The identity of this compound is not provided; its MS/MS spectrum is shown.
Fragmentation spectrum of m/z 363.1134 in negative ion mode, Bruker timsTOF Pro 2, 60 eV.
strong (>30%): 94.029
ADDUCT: [M+HCOO]-
FORMULA: C15H18N4O2S
NAME: 3-[cyclopropyl(1,3-thiazol-2-yl)methyl]-1-[2-(pyridin-3-yloxy)ethyl]urea
SMILES: O=C(NCCOc1cccnc1)NC(c1nccs1)C1CC1
